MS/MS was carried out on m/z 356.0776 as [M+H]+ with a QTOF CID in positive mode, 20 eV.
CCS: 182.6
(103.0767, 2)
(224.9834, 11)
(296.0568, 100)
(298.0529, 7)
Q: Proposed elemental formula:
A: C13H16F3NO5S
Q: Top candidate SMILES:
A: c1cc(OC(F)(F)F)ccc1S(=O)(=O)NC(C(=O)OC)C(C)C
